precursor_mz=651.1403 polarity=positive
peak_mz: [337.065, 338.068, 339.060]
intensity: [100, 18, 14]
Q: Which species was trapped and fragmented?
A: [2M+Na]+
Q: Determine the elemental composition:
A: C13H18N2O3S2
Q: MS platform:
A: Bruker timsTOF Pro 2
Q: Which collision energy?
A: 20 eV
Q: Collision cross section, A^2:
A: 250.6
